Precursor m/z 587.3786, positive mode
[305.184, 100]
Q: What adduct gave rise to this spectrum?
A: [2M+Na]+
Q: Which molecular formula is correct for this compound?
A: C15H26N2O3
Q: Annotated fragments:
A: 305.184 C15H26N2NaO3+
Q: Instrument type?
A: Bruker timsTOF Pro 2
Q: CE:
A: stepped 20/40/60 eV
Q: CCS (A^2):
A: 253.4
